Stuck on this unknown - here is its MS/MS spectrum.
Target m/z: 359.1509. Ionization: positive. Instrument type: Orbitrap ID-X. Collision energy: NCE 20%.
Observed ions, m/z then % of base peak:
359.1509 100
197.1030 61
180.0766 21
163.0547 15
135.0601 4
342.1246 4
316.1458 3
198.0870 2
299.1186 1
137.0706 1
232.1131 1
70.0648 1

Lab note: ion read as [M+H]+, so M = 359.1509 - 1.0073 = 358.1436 Da.
formula_candidates=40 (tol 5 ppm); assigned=C18H19FN4O3; error=-1.4 ppm; rdbe=11
Given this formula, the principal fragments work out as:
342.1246 C18H17FN3O3+, loss of ammonia (H3N)
197.1030 C8H13N4O2+, loss of C10H7FO
180.0766 C8H10N3O2+, loss of C10H10FNO
135.0601 C9H8F+, loss of C9H12N4O3
The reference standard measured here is N-[(3S)-1-(2,6-dioxo-1,2,3,6-tetrahydropyrimidin-4-yl)pyrrolidin-3-yl]-4-(2-fluorophenyl)but-3-enamide, C18H19FN4O3, O=C(CC=Cc1ccccc1F)NC1CCN(c2cc(=O)[nH]c(=O)[nH]2)C1.
